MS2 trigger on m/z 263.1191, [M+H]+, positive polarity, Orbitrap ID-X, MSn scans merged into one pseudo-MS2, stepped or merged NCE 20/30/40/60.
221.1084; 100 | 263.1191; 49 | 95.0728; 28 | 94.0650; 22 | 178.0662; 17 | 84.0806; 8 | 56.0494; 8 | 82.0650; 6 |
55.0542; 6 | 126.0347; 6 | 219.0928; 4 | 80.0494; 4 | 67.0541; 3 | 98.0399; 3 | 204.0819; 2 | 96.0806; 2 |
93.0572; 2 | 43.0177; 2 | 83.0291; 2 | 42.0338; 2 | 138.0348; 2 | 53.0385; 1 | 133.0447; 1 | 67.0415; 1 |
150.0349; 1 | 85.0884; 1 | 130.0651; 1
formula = C14H15FN2O2
fragments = 221.1084 C12H14FN2O+; 95.0728 C6H9N+; 94.0650 C6H8N+
neutral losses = C2H2O (ketene) to 221.1084
groups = amide; benzene ring; piperidine; aryl fluoride
smiles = CC(=O)N1CCC(c2noc3ccc(F)cc23)CC1
